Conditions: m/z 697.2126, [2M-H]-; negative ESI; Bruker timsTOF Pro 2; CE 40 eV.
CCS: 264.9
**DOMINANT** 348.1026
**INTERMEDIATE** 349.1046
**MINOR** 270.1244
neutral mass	349.1096
formula	C16H19N3O4S
precursor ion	C32H37N6O8S2-
fragments	348.1026 C16H18N3O4S-
rdbe	9
